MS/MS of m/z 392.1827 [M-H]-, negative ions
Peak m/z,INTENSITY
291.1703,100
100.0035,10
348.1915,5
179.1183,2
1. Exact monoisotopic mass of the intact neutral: 393.1900
2. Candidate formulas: C19H27N3O6 (0.0 ppm), C16H31ClF3NO4 (+1.5 ppm), C12H24F5N7O2 (-3.0 ppm), C17H32NO7P (-4.2 ppm); 41 CHNOPSFCl formulas within 5 ppm
3. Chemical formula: C19H27N3O6
4. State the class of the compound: Organic acids and derivatives > Carboxylic acids and derivatives > Amino acids, peptides, and analogues
5. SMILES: O=C(O)CNC(=O)C1C(=O)N(C2CCCCC2)C(=O)N(C2CCCCC2)C1=O
6. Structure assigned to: Daprodustat
7. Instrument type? Orbitrap ID-X
8. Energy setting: NCE 30
